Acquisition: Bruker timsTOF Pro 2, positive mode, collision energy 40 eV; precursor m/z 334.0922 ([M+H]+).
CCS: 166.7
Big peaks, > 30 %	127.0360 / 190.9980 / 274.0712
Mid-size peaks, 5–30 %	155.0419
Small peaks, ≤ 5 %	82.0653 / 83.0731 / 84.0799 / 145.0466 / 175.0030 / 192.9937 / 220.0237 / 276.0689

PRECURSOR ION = C14H18F2NO4S+
DIAGNOSTIC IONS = 84.0799 = tetrahydropyridinium (piperidine type)
FORMULA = C14H17F2NO4S
GROUPS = carboxylic acid, sulfonamide, benzene ring, piperidine
SMILES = O=S(=O)(c1cccc(C(F)F)c1)N1CCCCC1CC(=O)O
